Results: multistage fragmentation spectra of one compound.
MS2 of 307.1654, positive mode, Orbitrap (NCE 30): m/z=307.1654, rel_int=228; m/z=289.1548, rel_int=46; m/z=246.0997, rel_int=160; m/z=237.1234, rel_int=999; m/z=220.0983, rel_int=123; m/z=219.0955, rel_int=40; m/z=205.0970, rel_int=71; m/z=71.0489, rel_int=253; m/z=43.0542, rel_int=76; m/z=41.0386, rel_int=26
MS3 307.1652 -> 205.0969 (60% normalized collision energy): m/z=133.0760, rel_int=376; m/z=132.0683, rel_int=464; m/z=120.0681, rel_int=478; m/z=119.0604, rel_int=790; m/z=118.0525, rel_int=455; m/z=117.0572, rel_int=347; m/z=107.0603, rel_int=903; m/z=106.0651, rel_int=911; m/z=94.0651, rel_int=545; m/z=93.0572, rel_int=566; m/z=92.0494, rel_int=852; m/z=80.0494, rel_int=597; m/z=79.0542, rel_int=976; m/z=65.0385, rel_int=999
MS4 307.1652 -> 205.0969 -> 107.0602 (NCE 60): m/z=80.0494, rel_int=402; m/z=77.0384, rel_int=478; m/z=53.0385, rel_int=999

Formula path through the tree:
C16H23N2O4+ -(C5H10O2)-> C11H13N2O2+
{"adduct": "[M+H]+", "formula": "C16H22N2O4", "smiles": "CCCC(=O)Nc1cc(C(=O)OC)ccc1N1CCOCC1"}
